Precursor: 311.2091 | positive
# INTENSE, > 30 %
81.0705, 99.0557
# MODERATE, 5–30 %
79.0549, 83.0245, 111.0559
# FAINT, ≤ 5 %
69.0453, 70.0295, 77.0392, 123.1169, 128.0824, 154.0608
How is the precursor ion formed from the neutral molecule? [M+H]+
Molecule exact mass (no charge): 310.2005
Candidate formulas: C14H31ClN2O3 (-1.6 ppm), C15H26N4O3 (+4.3 ppm), C14H30O7 (+8.6 ppm); 15 CHNOPSFCl formulas within 10 ppm
Molecular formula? C15H26N4O3
Assign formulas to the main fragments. 111.0559 C5H7N2O+; 99.0557 C4H7N2O+; 83.0245 C3H3N2O+; 81.0705 C6H9+; 79.0549 C6H7+
Annotated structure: Cc1noc(CCNC(=O)NC(C)(CO)C2CCCCC2)n1
Which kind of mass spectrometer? Bruker timsTOF Pro 2
Collision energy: 60 eV
